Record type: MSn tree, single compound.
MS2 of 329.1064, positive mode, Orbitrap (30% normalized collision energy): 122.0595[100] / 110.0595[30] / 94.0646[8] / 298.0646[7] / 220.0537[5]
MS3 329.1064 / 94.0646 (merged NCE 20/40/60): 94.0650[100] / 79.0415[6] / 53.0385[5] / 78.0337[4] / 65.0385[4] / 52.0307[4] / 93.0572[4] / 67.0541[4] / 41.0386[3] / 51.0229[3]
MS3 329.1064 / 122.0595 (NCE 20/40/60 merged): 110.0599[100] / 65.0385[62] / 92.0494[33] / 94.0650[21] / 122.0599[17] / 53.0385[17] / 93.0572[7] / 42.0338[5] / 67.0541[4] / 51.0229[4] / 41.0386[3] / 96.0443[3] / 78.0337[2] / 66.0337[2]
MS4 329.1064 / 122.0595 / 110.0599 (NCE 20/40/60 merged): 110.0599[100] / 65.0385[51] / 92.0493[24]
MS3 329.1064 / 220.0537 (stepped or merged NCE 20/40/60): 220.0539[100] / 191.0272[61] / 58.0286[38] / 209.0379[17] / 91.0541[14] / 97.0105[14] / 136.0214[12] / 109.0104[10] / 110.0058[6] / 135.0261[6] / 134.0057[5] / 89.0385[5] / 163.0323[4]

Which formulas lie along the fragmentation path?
C16H17N4O2S+, minus C10H9N3O2S gives C6H8N+
C16H17N4O2S+, minus C9H9N3OS gives C7H8NO+, minus C gives C6H8NO+
C16H17N4O2S+, minus C6H7NO gives C10H10N3OS+
{"adduct": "[M+H]+", "formula": "C16H16N4O2S", "smiles": "COc1ncccc1CN(C)C(=O)c1cc(-c2cccs2)[nH]n1", "name": "N-[(2-METHOXYPYRIDIN-3-YL)METHYL]-N-METHYL-3-(THIOPHEN-2-YL)-1H-PYRAZOLE-5-CARBOXAMIDE"}
